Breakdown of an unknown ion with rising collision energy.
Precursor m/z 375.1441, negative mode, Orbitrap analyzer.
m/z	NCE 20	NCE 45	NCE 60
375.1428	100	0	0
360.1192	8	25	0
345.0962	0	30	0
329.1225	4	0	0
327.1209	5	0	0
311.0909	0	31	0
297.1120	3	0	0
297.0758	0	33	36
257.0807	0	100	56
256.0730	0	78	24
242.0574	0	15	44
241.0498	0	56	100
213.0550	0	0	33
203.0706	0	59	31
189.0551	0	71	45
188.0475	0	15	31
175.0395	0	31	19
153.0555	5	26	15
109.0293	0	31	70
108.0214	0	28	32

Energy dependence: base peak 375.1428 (C20H23O7-) at low CE -> 241.0498 (C14H9O4-) at high CE.
adduct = [M-H]-
fragments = 360.1192 C19H20O7-; 345.0962 C18H17O7-; 311.0909 C18H15O5-; 297.0758 C17H13O5-; 257.0807 C15H13O4-; 256.0730 C15H12O4-; 242.0574 C14H10O4-; 241.0498 C14H9O4-
formula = C20H24O7
smiles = COc1cc(C2c3cc(O)c(OC)cc3CC(O)(CO)C2CO)ccc1O
name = Cycloolivil
